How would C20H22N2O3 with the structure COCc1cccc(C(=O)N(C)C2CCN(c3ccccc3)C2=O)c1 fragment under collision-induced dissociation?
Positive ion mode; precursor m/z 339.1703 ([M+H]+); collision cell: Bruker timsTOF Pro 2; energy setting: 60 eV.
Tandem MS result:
77.039[5] 89.039[100] 91.055[15] 119.050[8] 121.065[16] 149.061[18]
CCS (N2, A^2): 185.5
